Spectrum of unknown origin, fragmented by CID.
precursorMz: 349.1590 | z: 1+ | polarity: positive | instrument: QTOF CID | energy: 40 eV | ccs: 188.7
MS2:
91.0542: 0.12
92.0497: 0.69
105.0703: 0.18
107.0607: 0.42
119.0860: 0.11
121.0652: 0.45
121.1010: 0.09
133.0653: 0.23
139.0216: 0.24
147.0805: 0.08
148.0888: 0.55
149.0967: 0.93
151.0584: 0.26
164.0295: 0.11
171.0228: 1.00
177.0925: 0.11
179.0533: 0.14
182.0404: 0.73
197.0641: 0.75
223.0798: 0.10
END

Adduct [M+H]+ -> M = 349.1590 - 1.0073 = 348.1517 Da
66 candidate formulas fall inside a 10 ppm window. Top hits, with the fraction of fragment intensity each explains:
C11H24N8OS2 +0.8 ppm, 100%
C18H24N2O3S +2.8 ppm, 100%
C13H25ClN6OS +5.2 ppm, 100%
C12H25N6O2PS +5.7 ppm, 100%
The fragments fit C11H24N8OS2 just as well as C18H24N2O3S, but the true formula is C18H24N2O3S (+2.8 ppm, RDBE 8).
Interpreting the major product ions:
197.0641 C10H13O2S+, loss of C8H12N2O
182.0404 C9H10O2S+, loss of C9H15N2O
151.0584 C9H11S+, loss of C9H14N2O3
149.0967 C10H13O+, loss of C8H12N2O2S
148.0888 C10H12O+, loss of C8H13N2O2S
139.0216 C7H7OS+, loss of C11H18N2O2
121.0652 C8H9O+, loss of C10H16N2O2S
107.0607 C6H7N2+, loss of C12H18O3S
92.0497 C6H6N+, loss of C12H19NO3S
Suggested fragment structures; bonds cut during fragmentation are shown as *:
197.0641 *c1ccc(C(C)(C)C)cc1S(*)(=O)=O
149.0967 *Oc1ccc(C(C)(C)C)cc1*
148.0888 *Oc1ccc(C(C)(C)C)cc1*
121.0652 *c1ccc(OCC)c(*)c1
Identified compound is 5-tert-butyl-2-ethoxy-N-[(pyridin-2-yl)methyl]benzene-1-sulfonamide; C18H24N2O3S; CCOc1ccc(C(C)(C)C)cc1S(=O)(=O)NCc1ccccn1
